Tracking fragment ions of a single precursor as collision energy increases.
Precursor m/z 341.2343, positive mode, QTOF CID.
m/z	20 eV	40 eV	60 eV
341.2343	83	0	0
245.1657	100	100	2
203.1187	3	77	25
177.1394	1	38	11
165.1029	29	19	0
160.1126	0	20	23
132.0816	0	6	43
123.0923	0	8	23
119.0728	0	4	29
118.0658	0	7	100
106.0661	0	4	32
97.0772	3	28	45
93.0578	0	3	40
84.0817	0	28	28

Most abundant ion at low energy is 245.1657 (C15H21N2O+); at high energy it is 118.0658 (C8H8N+).
1. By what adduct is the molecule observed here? [M+H]+
2. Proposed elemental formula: C20H28N4O
3. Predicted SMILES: Cc1cc(C)n(C(C)CC(=O)N2CCCCCC2c2ccncc2)n1
